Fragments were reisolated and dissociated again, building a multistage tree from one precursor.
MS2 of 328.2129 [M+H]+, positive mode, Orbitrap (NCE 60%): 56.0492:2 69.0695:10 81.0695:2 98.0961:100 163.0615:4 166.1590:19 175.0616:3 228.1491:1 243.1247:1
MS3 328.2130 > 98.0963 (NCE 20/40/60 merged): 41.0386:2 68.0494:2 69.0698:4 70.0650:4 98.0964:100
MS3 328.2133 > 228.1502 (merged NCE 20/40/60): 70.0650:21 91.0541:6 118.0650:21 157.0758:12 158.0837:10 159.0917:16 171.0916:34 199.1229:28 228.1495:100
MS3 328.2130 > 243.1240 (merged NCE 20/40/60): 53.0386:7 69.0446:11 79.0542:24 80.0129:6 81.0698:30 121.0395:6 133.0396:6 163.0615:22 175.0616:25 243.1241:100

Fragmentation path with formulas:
C18H26N5O+ -(C12H14N4O)-> C6H12N+
C18H26N5O+ -(C4H8N2O)-> C14H18N3+
C18H26N5O+ -(C5H11N)-> C13H15N4O+
Formula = C18H25N5O
Smiles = C1CN(C2CCCC2)CCC1Cn1nc(-n2cccn2)ccc1=O
